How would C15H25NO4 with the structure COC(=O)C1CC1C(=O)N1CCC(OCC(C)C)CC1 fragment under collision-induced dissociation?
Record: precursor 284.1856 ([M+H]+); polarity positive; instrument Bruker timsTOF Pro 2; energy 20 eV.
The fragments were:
[
252.1601[100%]
284.1862[9%]
127.0394[8%]
158.1543[5%]
178.0866[5%]
]
